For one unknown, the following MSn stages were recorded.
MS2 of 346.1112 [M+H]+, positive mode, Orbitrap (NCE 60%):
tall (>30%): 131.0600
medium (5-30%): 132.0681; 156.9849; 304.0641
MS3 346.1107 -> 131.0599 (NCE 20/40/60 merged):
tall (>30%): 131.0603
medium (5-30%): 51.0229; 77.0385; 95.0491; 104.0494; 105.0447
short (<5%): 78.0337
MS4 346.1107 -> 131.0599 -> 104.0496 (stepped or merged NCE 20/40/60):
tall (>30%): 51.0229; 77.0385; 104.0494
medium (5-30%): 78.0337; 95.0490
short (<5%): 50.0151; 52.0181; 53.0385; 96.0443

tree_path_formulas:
C18H18ClFN3O+ -(C10H11ClFNO)-> C8H7N2+ -(CHN)-> C7H6N+
- Formula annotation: C18H17ClFN3O
- Which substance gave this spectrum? 2-CHLORO-6-FLUORO-N-{[1-(PROPAN-2-YL)-1H-1,3-BENZODIAZOL-5-YL]METHYL}BENZAMIDE
- Propose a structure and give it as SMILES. c1ccc(F)c(C(=O)NCc2ccc3c(c2)ncn3C(C)C)c1Cl
